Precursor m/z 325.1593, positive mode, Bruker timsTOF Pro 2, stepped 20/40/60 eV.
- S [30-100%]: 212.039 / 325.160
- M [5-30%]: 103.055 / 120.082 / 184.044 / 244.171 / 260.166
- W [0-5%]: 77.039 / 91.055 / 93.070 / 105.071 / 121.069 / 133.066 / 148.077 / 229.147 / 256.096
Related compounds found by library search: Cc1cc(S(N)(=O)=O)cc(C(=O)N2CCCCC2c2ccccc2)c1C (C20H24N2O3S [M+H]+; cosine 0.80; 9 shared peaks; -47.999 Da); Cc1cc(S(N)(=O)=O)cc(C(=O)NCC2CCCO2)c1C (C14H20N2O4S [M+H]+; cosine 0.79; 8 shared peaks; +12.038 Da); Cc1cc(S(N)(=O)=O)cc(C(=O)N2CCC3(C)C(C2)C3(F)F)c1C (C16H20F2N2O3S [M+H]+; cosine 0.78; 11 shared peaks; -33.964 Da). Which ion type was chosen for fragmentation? [M+H]+. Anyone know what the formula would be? C16H24N2O3S. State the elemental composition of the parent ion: C16H25N2O3S+. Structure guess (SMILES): Cc1cc(S(N)(=O)=O)cc(C(=O)N2CCCCCC2C)c1C.
